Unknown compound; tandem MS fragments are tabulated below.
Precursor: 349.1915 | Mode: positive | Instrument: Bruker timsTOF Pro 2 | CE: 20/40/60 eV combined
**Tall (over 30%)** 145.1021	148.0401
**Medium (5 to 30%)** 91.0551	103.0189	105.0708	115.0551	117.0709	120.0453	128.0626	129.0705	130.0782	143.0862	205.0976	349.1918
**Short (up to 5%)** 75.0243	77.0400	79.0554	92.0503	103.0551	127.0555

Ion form [M+H]+; neutral M computed as 349.1915 - 1.0073 = 348.1842.
Elemental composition C22H24N2O2 (+1.3 ppm, RDBE 12), picked from 41 formulas within 10 ppm.
Breaking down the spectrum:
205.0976 C11H13N2O2+, loss of C11H12
148.0401 C8H6NO2+, loss of C14H19N
145.1021 C11H13+, loss of C11H12N2O2
130.0782 C10H10+, loss of C12H15N2O2
129.0705 C10H9+, loss of C12H16N2O2
117.0709 C9H9+, loss of C13H16N2O2
115.0551 C9H7+, loss of C13H18N2O2
105.0708 C8H9+, loss of C14H16N2O2
103.0189 C7H3O+, loss of C15H22N2O
The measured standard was N1-cyclopropyl-N1-[3-(2-methylphenyl)cyclobutyl]benzene-1,4-dicarboxamide (C22H24N2O2), SMILES O=C(c1ccc(C(N)=O)cc1)N(C1CC1)C1CC(c2ccccc2C)C1.
